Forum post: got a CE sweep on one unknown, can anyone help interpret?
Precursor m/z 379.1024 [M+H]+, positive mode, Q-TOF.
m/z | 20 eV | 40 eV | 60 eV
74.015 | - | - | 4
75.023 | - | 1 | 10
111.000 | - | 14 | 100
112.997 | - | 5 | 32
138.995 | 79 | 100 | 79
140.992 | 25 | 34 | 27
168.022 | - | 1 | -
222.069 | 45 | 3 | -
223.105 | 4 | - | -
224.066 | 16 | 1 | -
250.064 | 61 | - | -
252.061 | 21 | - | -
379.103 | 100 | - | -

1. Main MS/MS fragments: 250.064 C13H13ClNO2+; 75.023 C6H3+
2. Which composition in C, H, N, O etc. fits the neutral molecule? C19H17ClF2N2O2
3. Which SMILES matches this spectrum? O=C(Nc1cc(F)ccc1F)C1CCCN(C(=O)c2ccc(Cl)cc2)C1
